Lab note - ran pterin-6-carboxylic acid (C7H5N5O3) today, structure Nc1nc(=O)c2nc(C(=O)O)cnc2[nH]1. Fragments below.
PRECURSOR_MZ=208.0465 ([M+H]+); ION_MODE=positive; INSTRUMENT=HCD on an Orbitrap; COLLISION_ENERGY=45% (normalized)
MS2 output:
ABUNDANT (above 30% of base peak):
107.0348,122.0345,134.0458 [C5H4N5+],137.0455,180.0515 [C6H6N5O2+]
LESS ABUNDANT (5-30%):
43.0288,67.0286,92.0239,96.0552,108.0188,119.0348 [C5H3N4+],120.0188,121.0505 [C5H5N4+],135.0298,153.0404,162.0408 [C6H4N5O+],164.0565 [C6H6N5O+],165.0405 [C6H5N4O2+],181.0356,208.0466 [C7H6N5O3+]
